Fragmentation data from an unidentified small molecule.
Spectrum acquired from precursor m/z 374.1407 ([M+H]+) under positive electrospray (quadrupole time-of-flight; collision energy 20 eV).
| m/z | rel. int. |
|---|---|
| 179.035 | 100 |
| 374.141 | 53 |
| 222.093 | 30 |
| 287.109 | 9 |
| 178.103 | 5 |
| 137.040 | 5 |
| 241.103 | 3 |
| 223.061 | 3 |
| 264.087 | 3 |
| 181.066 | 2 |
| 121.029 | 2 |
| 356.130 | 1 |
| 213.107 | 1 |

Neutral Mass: 373.1326
Precursor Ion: C20H21FNO5+
Fragments: 223.061 C11H11O5+; 222.093 C12H13FNO2+; 178.103 C11H13FN+; 137.040 C8H6FO+
Formula: C20H20FNO5
Rdbe: 11
Groups: carboxylic acid, amide, benzene ring, morpholine, aryl fluoride
Smiles: Cc1cc(C2CN(C(=O)c3ccc(OCC(=O)O)cc3)CCO2)ccc1F
